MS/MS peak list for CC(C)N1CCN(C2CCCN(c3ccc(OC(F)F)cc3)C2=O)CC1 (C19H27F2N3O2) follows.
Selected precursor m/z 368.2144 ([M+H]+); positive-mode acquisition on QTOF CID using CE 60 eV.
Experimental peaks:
BEGIN PEAKS
86.0970 ... 26
111.0923 ... 57
113.1080 ... 25
139.1241 ... 38
144.0814 ... 30
145.0899 ... 76
162.0924 ... 99
170.0423 ... 174
172.0578 ... 41
192.0822 ... 25
210.0734 ... 65
212.0888 ... 999
END PEAKS
